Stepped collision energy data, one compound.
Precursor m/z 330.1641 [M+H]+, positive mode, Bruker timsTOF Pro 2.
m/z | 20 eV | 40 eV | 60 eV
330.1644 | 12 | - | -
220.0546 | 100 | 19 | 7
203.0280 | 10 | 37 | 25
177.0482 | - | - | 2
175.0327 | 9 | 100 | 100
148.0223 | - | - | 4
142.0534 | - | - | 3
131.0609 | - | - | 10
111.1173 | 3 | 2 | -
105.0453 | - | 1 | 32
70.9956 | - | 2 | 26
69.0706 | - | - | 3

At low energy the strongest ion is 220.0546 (C10H10N3OS+), but at high energy 175.0327 (C9H7N2S+) outgrows it.
Q: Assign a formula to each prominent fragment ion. 220.0546 C10H10N3OS+, 203.0280 C10H7N2OS+, 175.0327 C9H7N2S+
MolecularFormula: C18H23N3OS
Please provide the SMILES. CC1CCC(C)(NC(=O)Cc2csc(-c3cccnc3)n2)CC1
